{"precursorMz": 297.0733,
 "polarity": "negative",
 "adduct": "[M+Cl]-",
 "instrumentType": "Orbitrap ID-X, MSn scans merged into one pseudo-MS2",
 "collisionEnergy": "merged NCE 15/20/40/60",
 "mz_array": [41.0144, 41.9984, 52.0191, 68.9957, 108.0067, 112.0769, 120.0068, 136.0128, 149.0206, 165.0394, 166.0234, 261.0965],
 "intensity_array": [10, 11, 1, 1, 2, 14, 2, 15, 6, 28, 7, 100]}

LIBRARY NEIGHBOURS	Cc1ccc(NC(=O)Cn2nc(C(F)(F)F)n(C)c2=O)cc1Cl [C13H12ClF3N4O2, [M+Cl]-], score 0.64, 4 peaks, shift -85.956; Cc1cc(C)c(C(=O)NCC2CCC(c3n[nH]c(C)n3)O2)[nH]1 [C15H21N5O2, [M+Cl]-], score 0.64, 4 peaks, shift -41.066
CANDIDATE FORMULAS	C12H19FO3S (0.0 ppm), C10H13F3N4O (-0.9 ppm), C12H17ClF2N2 (-3.6 ppm), C9H17F3O5 (+4.2 ppm); 8 CHNOPSFCl formulas within 5 ppm
FORMULA	C10H13F3N4O
FRAGMENTS	261.0965 C10H12F3N4O-, 165.0394 C4H4F3N4-, 136.0128 C3HF3N3-
NEUTRAL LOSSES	ClH (hydrogen chloride) to 261.0965
RDBE	5
GROUPS	amide; trifluoromethyl
SMILES	O=C(NCc1nc(C(F)(F)F)n[nH]1)C1CCCC1
